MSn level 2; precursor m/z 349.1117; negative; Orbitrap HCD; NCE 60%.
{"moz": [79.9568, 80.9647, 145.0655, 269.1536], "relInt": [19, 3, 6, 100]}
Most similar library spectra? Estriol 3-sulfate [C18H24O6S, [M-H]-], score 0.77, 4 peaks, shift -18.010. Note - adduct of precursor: [M-H]-. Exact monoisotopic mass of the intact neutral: 350.1188. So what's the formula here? C18H22O5S. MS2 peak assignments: 269.1536 C18H21O2-, 145.0655 C10H9O-, 79.9568 O3S-. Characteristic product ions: 79.9568 = SO3 radical anion. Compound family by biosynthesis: Terpenoids; Steroids. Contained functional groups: ketone, sulfate ester, benzene ring, steroid-type tetracycle. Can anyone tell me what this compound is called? Estrone sulfate. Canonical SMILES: CC12CCC3c4ccc(OS(=O)(=O)O)cc4CCC3C1CCC2=O. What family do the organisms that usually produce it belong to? Hominidae.
